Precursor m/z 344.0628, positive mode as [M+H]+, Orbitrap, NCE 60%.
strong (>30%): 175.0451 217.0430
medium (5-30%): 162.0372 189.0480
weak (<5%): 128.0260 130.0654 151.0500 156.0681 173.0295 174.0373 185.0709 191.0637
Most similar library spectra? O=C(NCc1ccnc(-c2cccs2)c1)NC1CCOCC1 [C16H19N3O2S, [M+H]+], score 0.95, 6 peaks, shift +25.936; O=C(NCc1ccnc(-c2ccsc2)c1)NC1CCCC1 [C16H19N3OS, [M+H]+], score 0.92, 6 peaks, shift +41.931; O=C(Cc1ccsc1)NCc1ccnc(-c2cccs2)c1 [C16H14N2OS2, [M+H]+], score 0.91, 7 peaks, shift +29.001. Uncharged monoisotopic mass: 343.0546. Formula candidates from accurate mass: C7H14F5N5OS2 (-1.4 ppm), C8H15Cl2N7O4 (-2.1 ppm), C17H14ClN3OS (+2.7 ppm); 55 CHNOPSFCl formulas within 5 ppm. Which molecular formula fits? C17H14ClN3OS. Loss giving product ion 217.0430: C6H6ClN. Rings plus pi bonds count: 12. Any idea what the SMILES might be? O=C(NCc1ccnc(-c2cccs2)c1)Nc1ccccc1Cl.
